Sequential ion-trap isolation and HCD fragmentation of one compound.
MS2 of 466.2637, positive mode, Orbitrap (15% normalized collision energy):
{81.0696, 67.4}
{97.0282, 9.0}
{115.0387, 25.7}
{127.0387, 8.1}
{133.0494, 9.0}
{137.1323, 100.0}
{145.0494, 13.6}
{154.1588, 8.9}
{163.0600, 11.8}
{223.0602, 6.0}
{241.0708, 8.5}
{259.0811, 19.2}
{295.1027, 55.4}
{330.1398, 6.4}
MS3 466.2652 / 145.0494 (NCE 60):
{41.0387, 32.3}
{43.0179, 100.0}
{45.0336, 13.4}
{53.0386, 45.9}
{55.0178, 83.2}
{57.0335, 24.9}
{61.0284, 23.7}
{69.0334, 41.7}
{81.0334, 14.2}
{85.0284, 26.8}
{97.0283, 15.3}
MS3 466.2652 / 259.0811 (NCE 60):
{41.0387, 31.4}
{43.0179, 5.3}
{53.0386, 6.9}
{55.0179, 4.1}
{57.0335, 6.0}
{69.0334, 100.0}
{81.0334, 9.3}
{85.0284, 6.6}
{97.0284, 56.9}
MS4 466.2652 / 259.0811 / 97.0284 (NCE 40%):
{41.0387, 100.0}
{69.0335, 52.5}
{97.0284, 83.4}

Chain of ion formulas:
C21H40NO10+, minus C15H31NO6 gives C6H9O4+
C21H40NO10+, minus C10H25NO3 gives C11H15O7+, minus C6H10O5 gives C5H5O2+
Which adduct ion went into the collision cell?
[M+NH4]+
So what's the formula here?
C21H36O10
So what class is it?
Fatty acyl glycosides
Compound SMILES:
C=CC(C)(CCC=C(C)C)OC1OC(COC2OCC(O)C(O)C2O)C(O)C(O)C1O
Best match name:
(R)-Linalyl beta-vicianoside
